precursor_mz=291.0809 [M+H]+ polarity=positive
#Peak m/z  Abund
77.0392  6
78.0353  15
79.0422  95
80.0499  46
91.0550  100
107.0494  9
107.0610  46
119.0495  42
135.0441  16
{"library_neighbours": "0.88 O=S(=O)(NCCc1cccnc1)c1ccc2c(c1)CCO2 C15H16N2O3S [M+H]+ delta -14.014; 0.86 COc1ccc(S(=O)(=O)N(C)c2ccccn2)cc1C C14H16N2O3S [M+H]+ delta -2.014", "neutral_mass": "290.0725", "candidate_formulas": "C12H19O4PS (-1.9 ppm), C14H14N2O3S (+3.8 ppm), C11H18ClF3OS (+5.9 ppm); 56 CHNOPSFCl formulas within 10 ppm", "formula": "C14H14N2O3S", "fragments": "119.0495 C8H7O+; 107.0610 C6H7N2+; 91.0550 C7H7+; 80.0499 C5H6N+; 79.0422 C5H5N+", "rdbe": "9", "smiles": "CN(c1ccccn1)S(=O)(=O)c1ccc2c(c1)CCO2", "instrument": "Bruker timsTOF Pro 2", "collision_energy": "60 eV", "ccs": "161.7"}
